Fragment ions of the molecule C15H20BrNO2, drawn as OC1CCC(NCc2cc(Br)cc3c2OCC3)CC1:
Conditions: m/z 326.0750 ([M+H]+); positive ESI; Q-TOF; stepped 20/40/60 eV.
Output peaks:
  78.047;3 = C6H6+
  103.055;5 = C8H7+
  104.062;13 = C8H8+
  131.050;11 = C9H7O+
  132.058;20 = C9H8O+
  182.981;4 = C8H8Br+
  210.976;100 = C9H8BrO+
  326.075;18 = C15H21BrNO2+
